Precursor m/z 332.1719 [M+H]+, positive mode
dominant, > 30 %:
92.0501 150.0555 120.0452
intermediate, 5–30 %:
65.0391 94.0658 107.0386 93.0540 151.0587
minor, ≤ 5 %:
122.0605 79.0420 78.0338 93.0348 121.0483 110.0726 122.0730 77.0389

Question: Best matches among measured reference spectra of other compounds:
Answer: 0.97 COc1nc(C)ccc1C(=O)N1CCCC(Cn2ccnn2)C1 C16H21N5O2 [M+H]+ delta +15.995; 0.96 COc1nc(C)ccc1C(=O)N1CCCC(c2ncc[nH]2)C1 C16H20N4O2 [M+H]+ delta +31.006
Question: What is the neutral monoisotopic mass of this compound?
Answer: 331.1644
Question: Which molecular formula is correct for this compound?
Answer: C16H21N5O3
Question: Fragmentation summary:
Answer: 150.0555 C8H8NO2+; 120.0452 C7H6NO+; 92.0501 C6H6N+
Question: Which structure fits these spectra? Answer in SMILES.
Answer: n1c(C)ccc(C(=O)N(C)CC2OCCC2c2ncn[nH]2)c1OC
Question: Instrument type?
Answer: Bruker timsTOF Pro 2
Question: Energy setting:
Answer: 60 eV
Question: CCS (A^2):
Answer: 178.9
